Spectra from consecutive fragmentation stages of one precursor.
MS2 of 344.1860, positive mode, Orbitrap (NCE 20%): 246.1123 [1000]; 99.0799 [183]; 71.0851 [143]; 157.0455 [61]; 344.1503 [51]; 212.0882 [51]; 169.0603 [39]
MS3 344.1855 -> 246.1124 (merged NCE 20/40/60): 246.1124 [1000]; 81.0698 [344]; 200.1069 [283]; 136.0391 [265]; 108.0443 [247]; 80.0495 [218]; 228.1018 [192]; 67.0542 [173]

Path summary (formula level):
C20H26NO4+ -(C6H10O)-> C14H16NO3+
Precursor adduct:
[M+H]+
Formula:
C20H25NO4
What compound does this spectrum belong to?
2-(1,3-dioxooctahydro-2H-isoindol-2-yl)phenyl hexanoate
Output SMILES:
CCCCCC(=O)Oc1ccccc1N1C(=O)C2CCCCC2C1=O
